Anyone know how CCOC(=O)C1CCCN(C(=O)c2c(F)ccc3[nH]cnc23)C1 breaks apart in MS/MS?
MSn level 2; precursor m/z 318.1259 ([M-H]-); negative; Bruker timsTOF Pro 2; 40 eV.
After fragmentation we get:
115.030   6 C7H3N2-
135.036   100 C7H4FN2-
160.032   2 C8H3FN3-
178.042   2 C8H5FN3O-
